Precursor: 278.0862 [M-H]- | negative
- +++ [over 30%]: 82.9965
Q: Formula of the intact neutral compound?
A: C14H17NO3S
Q: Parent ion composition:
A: C14H16NO3S-
Q: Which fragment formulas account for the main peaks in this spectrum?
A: 82.9965 C4H3S-
Q: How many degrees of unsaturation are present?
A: 7
Q: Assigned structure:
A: O=C(c1ccsc1)N1CC2CCCCC2(C(=O)O)C1
Q: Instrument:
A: Bruker timsTOF Pro 2
Q: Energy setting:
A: 60 eV
Q: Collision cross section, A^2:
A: 168.1
